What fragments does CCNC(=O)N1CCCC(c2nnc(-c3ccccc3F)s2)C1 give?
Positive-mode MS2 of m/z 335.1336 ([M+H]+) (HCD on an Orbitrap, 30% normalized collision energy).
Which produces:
235.0697,11
247.0697,3
264.0962,19
290.0755,100
335.1330,4
